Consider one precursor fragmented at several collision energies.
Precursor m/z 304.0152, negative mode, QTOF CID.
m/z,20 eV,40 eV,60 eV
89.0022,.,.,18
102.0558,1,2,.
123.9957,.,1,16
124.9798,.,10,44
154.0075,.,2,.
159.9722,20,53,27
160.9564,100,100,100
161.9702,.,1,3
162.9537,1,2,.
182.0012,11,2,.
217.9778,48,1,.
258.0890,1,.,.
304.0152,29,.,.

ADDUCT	[M-H]-
FRAGMENTS	217.9778 C8H6Cl2NO2-, 182.0012 C8H5ClNO2-, 160.9564 C6H3Cl2O-, 124.9798 C6H2ClO-, 89.0022 C6HO-
FORMULA	C12H13Cl2NO4
SMILES	C(Oc1ccc(Cl)cc1Cl)C(=O)NCC(C)C(=O)O
NAME	3-[2-(2,4-dichlorophenoxy)acetamido]-2-methylpropanoic acid
